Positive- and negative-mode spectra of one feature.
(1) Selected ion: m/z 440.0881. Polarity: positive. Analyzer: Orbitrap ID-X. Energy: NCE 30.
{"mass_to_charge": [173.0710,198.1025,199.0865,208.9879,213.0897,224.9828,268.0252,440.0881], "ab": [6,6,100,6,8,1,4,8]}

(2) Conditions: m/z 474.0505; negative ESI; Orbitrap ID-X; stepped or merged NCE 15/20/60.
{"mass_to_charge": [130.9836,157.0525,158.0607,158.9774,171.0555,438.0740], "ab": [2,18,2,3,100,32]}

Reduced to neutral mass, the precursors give 439.0808 from 440.0881 as [M+H]+; 439.0811 from 474.0505 as [M+Cl]-.
Suggest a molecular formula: C19H16F3N3O4S. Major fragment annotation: from the [M+H]+ precursor, 268.0252 C9H9F3NO3S+, 208.9879 C7H4F3O2S+, 199.0865 C12H11N2O+, 198.1025 C12H12N3+, 173.0710 C10H9N2O+. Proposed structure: c1cc(OC(F)(F)F)ccc1S(=O)(=O)NCCn1nc(-c2ccccc2)ccc1=O.
